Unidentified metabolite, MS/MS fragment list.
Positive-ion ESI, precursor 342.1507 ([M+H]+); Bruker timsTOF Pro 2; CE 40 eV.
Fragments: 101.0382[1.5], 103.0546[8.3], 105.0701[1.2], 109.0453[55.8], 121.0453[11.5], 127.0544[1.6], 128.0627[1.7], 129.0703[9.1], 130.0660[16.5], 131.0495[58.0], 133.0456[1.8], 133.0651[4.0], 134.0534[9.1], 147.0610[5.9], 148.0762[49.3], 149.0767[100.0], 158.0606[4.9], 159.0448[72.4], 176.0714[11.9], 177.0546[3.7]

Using [M+H]+, the arithmetic 342.1507 - 1.0073 gives 341.1434 Da for M.
Taking C20H20FNO3 from the 51 candidates at 10 ppm (+2.1 ppm error, RDBE 11).
Peak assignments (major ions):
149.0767 C10H10F+, loss of C10H11NO3
148.0762 C9H10NO+, loss of C11H11FO2
131.0495 C9H7O+, loss of C11H14FNO2
121.0453 C8H6F+, loss of C12H15NO3
109.0453 C7H6F+, loss of C13H15NO3; fluorobenzyl
Pieces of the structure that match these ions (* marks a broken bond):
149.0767 *C1(c2ccccc2F)CCC1
148.0762 *NC(=O)CCc1ccccc1*
It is 2-(2-{[1-(2-fluorophenyl)cyclobutyl]carbamoyl}ethyl)benzoic acid, C20H20FNO3; SMILES string O=C(CCc1ccccc1C(=O)O)NC1(c2ccccc2F)CCC1.
